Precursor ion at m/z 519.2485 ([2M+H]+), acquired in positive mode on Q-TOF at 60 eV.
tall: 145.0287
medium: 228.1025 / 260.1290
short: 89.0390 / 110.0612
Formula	C15H17NO3
Smiles	COC1CCCN(C(=O)c2cc3ccccc3o2)C1
